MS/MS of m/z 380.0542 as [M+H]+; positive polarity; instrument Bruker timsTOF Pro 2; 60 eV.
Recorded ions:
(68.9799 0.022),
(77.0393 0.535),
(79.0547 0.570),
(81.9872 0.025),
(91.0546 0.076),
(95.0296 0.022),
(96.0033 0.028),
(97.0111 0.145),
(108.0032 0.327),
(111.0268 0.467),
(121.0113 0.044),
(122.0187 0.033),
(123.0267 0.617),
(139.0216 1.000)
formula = C16H14FN3O3S2
fragments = 123.0267 C7H7S+; 111.0268 C6H7S+; 97.0111 C5H5S+; 79.0547 C6H7+
smiles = CSc1ccc(S(=O)(=O)NCc2noc(-c3cccc(F)c3)n2)cc1
